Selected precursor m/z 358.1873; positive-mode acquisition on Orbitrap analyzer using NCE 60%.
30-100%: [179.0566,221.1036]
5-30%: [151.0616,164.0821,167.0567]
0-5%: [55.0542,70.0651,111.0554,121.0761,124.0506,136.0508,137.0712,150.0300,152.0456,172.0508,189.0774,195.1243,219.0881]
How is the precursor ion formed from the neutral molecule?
[M+H]+
Candidate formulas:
C18H23N5O3 (-0.2 ppm), C10H27N7O5S (+1.6 ppm), C11H29ClN7O2P (-2.4 ppm), C13H26F3N5OS (-2.8 ppm), C18H26ClF2N3 (+4.7 ppm); 23 CHNOPSFCl formulas within 5 ppm
MolecularFormula:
C18H23N5O3
Which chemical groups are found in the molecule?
methoxy, urea, benzene ring, pyrrolidine, pyrimidine
Structure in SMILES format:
COc1ccc(NC(=O)Nc2cnc(OC)nc2N2CCCC2)c(C)c1
